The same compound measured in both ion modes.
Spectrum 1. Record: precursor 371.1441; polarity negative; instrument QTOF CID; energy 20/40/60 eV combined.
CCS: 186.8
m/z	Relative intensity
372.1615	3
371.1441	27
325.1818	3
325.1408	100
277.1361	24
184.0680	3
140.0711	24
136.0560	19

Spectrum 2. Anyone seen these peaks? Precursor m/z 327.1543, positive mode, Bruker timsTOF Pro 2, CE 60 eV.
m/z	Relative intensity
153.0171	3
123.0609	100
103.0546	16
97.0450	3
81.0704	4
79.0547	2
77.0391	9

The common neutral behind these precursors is 326.1459 from 371.1441 as [M+HCOO]-, 326.1470 from 327.1543 as [M+H]+.
Formula	C16H23FN2O2S
Fragments	from the [M+H]+ precursor, 123.0609 C8H8F+; 103.0546 C8H7+; 81.0704 C6H9+; 77.0391 C6H5+
Smiles	CSCc1cc(F)ccc1CNC(=O)NCC1CCC(O)C1
